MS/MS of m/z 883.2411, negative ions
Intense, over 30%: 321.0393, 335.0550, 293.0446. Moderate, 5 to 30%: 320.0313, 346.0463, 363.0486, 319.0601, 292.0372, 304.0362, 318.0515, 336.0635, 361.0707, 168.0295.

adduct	[M-H]-
formula	C41H44N2O20
fragments	361.0707 C21H13O6-; 336.0635 C19H12O6-; 335.0550 C19H11O6-; 319.0601 C19H11O5-
smiles	COc1cccc2c1C(=O)c1c(O)c3c(c(O)c1C2=O)CC(O)(C(C)=O)CC3OC1CC(NC(=O)OCc2ccc(OC3OC(CO)C(O)C(O)C3O)c([N+](=O)[O-])c2)C(O)C(C)O1
name	Daun02
instrument	Orbitrap ID-X
collision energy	NCE 60%
